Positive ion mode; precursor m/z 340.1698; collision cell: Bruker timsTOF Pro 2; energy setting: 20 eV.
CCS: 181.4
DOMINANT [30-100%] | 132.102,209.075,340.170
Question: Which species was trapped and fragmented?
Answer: [M+H]+
Question: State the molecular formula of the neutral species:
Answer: C16H25N3O3S
Question: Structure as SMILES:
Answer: COCC1CN(C(=O)Nc2nc3c(s2)CCCCCC3)CCO1
